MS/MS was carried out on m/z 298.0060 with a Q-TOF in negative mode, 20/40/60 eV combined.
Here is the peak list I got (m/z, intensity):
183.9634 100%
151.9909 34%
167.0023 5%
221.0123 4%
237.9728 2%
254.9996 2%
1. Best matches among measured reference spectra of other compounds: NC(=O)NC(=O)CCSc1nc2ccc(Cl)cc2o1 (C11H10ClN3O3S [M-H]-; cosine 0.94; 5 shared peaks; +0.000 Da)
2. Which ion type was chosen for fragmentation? [M-H]-
3. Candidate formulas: C11H10ClN3O3S (+0.5 ppm), C10H7F5NO2P (-0.6 ppm), C11H7ClF5NO (-1.2 ppm), C15H7FNO3P (-5.0 ppm), C9H15ClNO4PS (-5.1 ppm); 61 CHNOPSFCl formulas within 10 ppm
4. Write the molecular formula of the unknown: C11H10ClN3O3S
5. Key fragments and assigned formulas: 183.9634 C7H3ClNOS-; 151.9909 C7H3ClNO-
6. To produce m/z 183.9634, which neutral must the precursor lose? C4H6N2O2
7. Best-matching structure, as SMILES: NC(=O)NC(=O)CCSc1nc2cc(Cl)ccc2o1
8. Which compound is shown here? {3-[(5-chloro-1,3-benzoxazol-2-yl)sulfanyl]propanoyl}urea
